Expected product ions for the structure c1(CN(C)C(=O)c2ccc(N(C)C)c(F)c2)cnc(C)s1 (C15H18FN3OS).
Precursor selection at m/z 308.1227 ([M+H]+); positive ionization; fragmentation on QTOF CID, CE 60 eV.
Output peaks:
166.067 999 C9H9FNO+
123.048 901 C7H6FN+
138.072 637 C8H9FN+
109.045 547 C7H6F+
122.041 371 C7H5FN+
91.055 351
97.045 328 C6H6F+
118.066 318 C8H8N+
